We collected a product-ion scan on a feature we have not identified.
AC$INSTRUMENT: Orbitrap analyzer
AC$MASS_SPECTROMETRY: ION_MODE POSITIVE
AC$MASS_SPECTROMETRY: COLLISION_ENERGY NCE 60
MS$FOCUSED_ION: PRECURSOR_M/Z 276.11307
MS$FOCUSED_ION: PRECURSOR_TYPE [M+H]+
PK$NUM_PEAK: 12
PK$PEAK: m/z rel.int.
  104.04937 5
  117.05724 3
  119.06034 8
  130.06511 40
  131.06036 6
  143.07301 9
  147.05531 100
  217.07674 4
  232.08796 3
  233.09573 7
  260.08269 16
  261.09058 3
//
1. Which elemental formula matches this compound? C17H13N3O
2. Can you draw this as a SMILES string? Cn1cc(C=C2C(=O)Nc3cccnc32)c2ccccc21
